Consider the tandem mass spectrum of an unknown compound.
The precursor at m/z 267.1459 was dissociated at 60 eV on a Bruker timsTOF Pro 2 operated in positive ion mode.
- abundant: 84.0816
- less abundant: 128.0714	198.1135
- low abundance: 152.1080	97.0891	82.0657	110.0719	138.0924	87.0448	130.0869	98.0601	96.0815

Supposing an [M+H]+ ion, M works out to 267.1459 - 1.0073 = 266.1386 Da.
For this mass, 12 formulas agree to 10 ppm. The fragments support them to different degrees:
C9H19FN4O4 -1.5 ppm, 100%
C12H18N4O3 +2.8 ppm, 100%
C10H23N2O4P -3.5 ppm, 92%
C9H22N4O3S -9.9 ppm, 95%
Equal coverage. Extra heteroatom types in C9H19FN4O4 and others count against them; C12H18N4O3 stands (+2.8 ppm, RDBE 6).
With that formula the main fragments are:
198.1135 C10H16NO3+, loss of C2H3N3
152.1080 C9H14NO+, loss of C3H5N3O2
128.0714 C6H10NO2+, loss of C6H9N3O
97.0891 C6H11N+, loss of C6H8N3O3
84.0816 C5H10N+, loss of C7H9N3O3; tetrahydropyridinium (piperidine type)
82.0657 C5H8N+, loss of C7H11N3O3
Here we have 1-[4-(1H-1,2,4-triazol-1-yl)butanoyl]piperidine-2-carboxylic acid, C12H18N4O3, whose SMILES is O=C(O)C1CCCCN1C(=O)CCCn1cncn1.
